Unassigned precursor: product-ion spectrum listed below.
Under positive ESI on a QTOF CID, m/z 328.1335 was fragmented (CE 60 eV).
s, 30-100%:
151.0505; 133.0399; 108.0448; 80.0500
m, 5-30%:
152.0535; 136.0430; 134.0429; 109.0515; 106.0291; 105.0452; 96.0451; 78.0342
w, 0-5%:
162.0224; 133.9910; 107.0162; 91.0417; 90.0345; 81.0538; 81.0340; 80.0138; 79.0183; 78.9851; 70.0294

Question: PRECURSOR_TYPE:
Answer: [M+H]+
Question: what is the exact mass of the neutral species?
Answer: 327.1253
Question: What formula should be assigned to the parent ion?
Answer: C14H22N3O4S+
Question: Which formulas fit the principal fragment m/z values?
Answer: 151.0505 C7H7N2O2+; 133.0399 C7H5N2O+; 108.0448 C6H6NO+; 105.0452 C6H5N2+; 80.0500 C5H6N+
Question: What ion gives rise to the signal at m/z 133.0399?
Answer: C7H5N2O+
Question: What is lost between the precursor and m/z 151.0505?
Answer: C7H15NO2S
Question: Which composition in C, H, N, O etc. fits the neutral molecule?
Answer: C14H21N3O4S
Question: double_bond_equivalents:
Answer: 6
Question: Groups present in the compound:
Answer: urea; pyridine
Question: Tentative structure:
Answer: CC(C)Oc1ccc(CNC(=O)N2CCS(=O)(=O)CC2)cn1
